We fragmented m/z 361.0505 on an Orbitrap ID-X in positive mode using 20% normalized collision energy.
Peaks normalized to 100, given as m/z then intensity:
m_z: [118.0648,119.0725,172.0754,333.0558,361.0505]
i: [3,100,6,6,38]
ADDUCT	[M+H]+
NEUTRAL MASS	360.0432
PRECURSOR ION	C18H15Cl2N2O2+
FRAGMENTS	333.0558 C17H15Cl2N2O+, 172.0754 C11H10NO+, 119.0725 C8H9N+, 118.0648 C8H8N+
NEUTRAL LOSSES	CO (carbon monoxide) to 333.0558
FORMULA	C18H14Cl2N2O2
RDBE	12
GROUPS	imide, aniline nitrogen, benzene ring, aryl chloride
SMILES	O=C1CC(N2CCc3ccccc32)C(=O)N1c1cc(Cl)cc(Cl)c1
